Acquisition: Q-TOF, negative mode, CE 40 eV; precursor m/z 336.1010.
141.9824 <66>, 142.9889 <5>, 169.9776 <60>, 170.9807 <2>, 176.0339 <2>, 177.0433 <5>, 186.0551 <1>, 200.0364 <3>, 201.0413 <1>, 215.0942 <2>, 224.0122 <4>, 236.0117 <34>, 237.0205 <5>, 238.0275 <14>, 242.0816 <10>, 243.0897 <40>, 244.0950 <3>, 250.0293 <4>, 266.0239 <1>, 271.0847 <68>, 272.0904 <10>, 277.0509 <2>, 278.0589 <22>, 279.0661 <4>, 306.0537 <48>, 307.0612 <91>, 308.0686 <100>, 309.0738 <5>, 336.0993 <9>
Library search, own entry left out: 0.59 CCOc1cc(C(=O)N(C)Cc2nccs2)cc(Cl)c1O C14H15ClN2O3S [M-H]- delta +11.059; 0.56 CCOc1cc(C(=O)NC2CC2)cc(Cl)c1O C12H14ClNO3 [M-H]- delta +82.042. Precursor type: [M-H]-. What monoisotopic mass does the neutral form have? 337.1081. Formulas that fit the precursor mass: C17H20ClNO4 (+0.6 ppm), C11H12F5N7 (+2.5 ppm), C12H21Cl2N5O2 (+3.1 ppm), C11H20F4NO4P (+5.0 ppm); 69 CHNOPSFCl formulas within 10 ppm. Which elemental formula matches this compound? C17H20ClNO4. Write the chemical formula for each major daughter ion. 308.0686 C15H15ClNO4-, 307.0612 C15H14ClNO4-, 306.0537 C15H13ClNO4-, 271.0847 C15H13NO4-, 243.0897 C14H13NO3-, 236.0117 C11H7ClNO3-, 169.9776 C7H3ClO3-, 141.9824 C6H3ClO2-. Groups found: amide, phenol, alcohol, benzene ring, pyrrolidine, aryl chloride. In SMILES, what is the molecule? CCOc1cc(C(=O)N2CC3CC4CC3C2C4O)cc(Cl)c1O.
